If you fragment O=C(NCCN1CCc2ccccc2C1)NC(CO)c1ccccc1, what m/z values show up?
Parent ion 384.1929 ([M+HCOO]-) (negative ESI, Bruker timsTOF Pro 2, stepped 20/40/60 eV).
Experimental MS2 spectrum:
strong (>30%): 118.066 [C8H8N-] 308.177 [C19H22N3O-] 320.178 [C20H22N3O-]
medium (5-30%): 149.070 [C8H9N2O-] 338.191 [C20H24N3O2-] 384.191
weak (<5%): 77.040 [C6H5-] 201.103 [C12H13N2O-] 217.134 [C13H17N2O-]
Ion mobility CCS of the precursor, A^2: 197.7
